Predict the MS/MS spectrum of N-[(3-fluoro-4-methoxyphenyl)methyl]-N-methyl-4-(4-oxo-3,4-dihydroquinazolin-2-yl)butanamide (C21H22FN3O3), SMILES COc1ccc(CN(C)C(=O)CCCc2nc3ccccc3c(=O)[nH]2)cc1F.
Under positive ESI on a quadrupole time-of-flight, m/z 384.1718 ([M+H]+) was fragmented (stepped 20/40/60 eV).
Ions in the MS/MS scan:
139.0561 | 100% "C8H8FO+"
384.1726 | 28% "C21H23FN3O3+"
215.0823 | 14%
187.0874 | 13%
77.0396 | 5%
105.0342 | 4%
Ion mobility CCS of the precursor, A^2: 190.4
